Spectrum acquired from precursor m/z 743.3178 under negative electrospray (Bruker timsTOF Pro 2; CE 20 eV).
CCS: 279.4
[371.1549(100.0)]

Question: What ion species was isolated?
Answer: [2M-H]-
Question: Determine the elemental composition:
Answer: C19H24N4O2S
